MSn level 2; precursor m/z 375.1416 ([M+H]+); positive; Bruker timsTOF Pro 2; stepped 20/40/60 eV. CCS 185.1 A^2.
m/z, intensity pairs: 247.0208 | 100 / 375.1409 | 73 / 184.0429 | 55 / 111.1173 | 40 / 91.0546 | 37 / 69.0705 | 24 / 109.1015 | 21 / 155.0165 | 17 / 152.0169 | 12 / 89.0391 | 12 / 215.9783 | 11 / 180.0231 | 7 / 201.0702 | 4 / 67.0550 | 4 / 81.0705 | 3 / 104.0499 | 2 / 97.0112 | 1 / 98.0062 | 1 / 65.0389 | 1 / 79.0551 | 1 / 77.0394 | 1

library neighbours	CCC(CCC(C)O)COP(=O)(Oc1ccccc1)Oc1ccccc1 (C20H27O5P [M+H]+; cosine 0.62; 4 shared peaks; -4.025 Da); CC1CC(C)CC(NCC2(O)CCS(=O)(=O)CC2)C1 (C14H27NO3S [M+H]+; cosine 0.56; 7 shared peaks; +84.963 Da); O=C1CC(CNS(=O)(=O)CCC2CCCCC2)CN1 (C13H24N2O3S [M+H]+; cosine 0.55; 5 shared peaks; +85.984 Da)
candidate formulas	C16H26N2O4S2 (+2.5 ppm), C15H22N2O9 (+4.8 ppm), C17H27O5PS (+7.1 ppm), C13H28Cl2N4O2S (+8.9 ppm); 115 CHNOPSFCl formulas within 10 ppm
formula	C16H26N2O4S2
diagnostic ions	91.0546 = benzyl/tropylium
smiles	CC1(CS(=O)(=O)NCc2cccc(S(=O)(=O)NC)c2)CCCCC1
